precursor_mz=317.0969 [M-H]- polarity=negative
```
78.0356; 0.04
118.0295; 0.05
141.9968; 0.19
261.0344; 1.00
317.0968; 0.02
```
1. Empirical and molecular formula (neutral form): C16H18N2O3S
2. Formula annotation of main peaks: 261.0344 C12H9N2O3S-, 141.9968 C5H4NO2S-, 78.0356 C5H4N-
3. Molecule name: N-[cyclopropyl(4-methoxyphenyl)methyl]pyridine-3-sulfonamide
4. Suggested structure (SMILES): S(=O)(=O)(NC(c1ccc(OC)cc1)C1CC1)c1cccnc1
5. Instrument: Bruker timsTOF Pro 2
6. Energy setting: 40 eV
7. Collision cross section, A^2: 172.5
